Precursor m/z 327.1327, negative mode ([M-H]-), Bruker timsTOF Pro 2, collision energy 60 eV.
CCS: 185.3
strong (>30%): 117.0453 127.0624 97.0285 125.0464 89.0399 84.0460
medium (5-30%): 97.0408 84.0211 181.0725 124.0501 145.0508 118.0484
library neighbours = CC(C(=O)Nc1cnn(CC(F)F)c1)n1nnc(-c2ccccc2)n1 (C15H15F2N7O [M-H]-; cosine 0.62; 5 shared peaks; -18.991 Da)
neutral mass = 328.1396
formula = C14H16N8O2
fragments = 127.0624 C4H7N4O-, 125.0464 C4H5N4O-, 84.0460 C4H6NO-
groups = amide, benzene ring
smiles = n1[nH]c(=O)[nH]c1CN(C)C(=O)C(C)n1nnc(-c2ccccc2)n1
